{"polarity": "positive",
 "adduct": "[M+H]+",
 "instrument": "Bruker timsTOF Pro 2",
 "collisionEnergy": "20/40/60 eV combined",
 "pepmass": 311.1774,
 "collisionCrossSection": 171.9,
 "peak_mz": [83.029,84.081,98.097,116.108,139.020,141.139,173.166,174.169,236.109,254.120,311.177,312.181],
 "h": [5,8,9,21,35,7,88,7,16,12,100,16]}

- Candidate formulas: C16H23FN2O3 (+2.7 ppm), C15H28ClFO3 (-3.2 ppm), C16H23F5 (-6.0 ppm), C19H22N2O2 (+6.4 ppm); 26 CHNOPSFCl formulas within 10 ppm
- Give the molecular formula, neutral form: C16H23FN2O3
- Deduce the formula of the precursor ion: C16H24FN2O3+
- Predicted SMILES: COCCN1C(C)CN(C(=O)c2c(O)cccc2F)CC1C
